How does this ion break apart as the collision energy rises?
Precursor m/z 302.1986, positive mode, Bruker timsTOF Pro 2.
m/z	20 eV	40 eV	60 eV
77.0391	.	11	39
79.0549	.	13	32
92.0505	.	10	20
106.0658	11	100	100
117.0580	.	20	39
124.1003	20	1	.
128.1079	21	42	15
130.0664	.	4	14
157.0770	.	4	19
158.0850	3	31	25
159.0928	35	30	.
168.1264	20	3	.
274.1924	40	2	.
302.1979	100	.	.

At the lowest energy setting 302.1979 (C16H24N5O+) is the base peak; at the highest, 106.0658 (C7H8N+) is.
Precursor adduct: [M+H]+
What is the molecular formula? C16H23N5O
Structure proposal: Cc1ncccc1Cn1cc(CN2CC(C)OC(C)C2)nn1
